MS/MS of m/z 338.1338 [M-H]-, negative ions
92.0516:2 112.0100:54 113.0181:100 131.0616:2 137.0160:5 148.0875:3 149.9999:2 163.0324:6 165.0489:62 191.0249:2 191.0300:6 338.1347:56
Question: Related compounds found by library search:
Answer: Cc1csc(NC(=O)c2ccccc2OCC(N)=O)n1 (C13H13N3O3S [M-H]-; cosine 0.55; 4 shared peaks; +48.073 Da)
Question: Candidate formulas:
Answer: C19H21N3OS (+1.6 ppm), C11H17N9O4 (+2.1 ppm), C24H18FN (-3.7 ppm), C13H23F2N3O3S (-5.1 ppm), C12H18FN9S (+6.1 ppm); 49 CHNOPSFCl formulas within 10 ppm
Question: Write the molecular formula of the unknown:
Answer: C19H21N3OS
Question: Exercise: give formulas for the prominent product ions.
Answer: 191.0300 C9H7N2OS-; 165.0489 C8H9N2S-; 163.0324 C8H7N2S-
Question: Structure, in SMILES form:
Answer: Cc1ccccc1C1CC1NC(=O)CCc1csc2nc(C)cn12
Question: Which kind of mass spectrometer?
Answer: Bruker timsTOF Pro 2
Question: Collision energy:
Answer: stepped 20/40/60 eV
Question: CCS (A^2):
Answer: 188.6
